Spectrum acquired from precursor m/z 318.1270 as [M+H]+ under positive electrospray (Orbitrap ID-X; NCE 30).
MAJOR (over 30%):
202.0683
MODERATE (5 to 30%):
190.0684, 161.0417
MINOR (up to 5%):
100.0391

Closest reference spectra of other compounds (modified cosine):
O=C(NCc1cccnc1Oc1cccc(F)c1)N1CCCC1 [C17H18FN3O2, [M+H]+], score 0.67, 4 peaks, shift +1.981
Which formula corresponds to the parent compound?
C16H19N3O2S
Label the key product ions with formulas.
202.0683 C12H12NS+, 190.0684 C11H12NS+
Ring/double-bond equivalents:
9
Proposed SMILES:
CC(=O)NCC(=O)NCc1sc(-c2ccccc2C)nc1C
